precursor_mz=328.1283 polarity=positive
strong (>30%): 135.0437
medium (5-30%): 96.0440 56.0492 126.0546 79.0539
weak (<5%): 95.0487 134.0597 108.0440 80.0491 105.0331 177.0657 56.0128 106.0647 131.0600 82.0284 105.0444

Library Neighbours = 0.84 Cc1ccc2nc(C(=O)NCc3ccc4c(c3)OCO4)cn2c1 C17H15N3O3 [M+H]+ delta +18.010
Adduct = [M+H]+
Candidate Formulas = C9H21N5O6S (-0.7 ppm), C18H18FN3S (+1.5 ppm), C9H18F5N3O4 (-2.2 ppm), C17H17N3O4 (-2.7 ppm), C10H22N3O7P (+4.5 ppm); 25 CHNOPSFCl formulas within 5 ppm
Formula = C17H17N3O4
Smiles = O=C(NCc1ccc2c(c1)OCO2)N1CC(Oc2cccnc2)C1
Instrument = Orbitrap ID-X
Collision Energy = 60% (normalized)
